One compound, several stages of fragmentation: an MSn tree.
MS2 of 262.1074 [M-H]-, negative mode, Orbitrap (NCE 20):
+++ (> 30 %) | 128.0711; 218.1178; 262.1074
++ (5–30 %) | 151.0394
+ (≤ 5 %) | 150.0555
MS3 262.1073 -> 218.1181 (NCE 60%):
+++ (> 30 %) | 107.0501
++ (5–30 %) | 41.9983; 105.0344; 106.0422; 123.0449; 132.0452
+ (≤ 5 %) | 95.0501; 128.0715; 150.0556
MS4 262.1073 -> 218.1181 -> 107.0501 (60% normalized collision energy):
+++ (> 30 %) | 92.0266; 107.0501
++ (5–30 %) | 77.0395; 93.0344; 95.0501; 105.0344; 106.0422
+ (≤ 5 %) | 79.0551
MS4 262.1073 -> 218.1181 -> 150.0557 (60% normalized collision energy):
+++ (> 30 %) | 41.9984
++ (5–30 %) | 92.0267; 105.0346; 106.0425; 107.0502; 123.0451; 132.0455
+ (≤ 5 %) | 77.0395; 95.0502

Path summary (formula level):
C14H16NO4- -(CO2)-> C13H16NO2- -(C6H9NO)-> C7H7O-
C14H16NO4- -(CO2)-> C13H16NO2- -(C5H8)-> C8H8NO2-
FORMULA: C14H17NO4
SMILES: Cc1ccc(O)c(C(=O)N2CCC(C(=O)O)CC2)c1
